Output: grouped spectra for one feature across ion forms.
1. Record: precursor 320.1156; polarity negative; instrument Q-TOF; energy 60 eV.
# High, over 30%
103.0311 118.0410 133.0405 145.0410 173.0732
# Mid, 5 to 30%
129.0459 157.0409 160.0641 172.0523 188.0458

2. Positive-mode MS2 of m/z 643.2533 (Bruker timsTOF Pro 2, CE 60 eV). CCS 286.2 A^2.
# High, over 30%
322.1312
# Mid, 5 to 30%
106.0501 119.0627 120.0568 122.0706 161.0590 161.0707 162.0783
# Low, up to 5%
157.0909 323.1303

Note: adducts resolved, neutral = 321.1229 from 320.1156 as [M-H]-; 321.1230 from 643.2533 as [2M+H]+.
Formula:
C17H15N5O2
Fragmentation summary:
from the [2M+H]+ precursor, 322.1312 C17H16N5O2+; 161.0707 C9H9N2O+; 120.0568 C6H6N3+
Which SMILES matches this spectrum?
Cc1[nH]c(=O)c(C#N)c(C)c1CCc1nc(-c2ccccn2)no1
